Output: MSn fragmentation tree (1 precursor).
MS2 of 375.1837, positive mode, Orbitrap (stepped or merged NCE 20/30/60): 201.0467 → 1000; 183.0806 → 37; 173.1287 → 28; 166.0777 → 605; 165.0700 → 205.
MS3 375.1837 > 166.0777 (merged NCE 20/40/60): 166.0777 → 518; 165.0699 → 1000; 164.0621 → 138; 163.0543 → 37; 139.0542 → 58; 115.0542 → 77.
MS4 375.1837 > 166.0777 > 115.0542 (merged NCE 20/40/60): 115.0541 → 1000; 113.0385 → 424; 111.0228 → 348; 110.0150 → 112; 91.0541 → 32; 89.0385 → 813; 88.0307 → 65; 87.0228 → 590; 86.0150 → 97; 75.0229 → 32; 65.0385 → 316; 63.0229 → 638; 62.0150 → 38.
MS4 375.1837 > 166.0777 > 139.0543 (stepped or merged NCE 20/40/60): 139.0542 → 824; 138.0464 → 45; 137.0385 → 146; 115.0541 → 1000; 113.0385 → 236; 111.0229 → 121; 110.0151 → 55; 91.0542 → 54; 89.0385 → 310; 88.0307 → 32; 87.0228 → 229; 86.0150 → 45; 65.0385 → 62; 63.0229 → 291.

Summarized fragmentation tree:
C21H28ClN2O2+ -(C8H18ClN2O2)-> C13H10+ -(C4H3)-> C9H7+
C21H28ClN2O2+ -(C8H18ClN2O2)-> C13H10+ -(C2H3)-> C11H7+
How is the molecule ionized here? [M+H]+. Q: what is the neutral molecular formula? C21H27ClN2O2. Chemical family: Benzene and substituted derivatives / Diphenylmethanes. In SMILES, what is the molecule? OCCOCCN1CCN(C(c2ccccc2)c2ccc(Cl)cc2)CC1. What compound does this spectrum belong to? hydroxyzine.
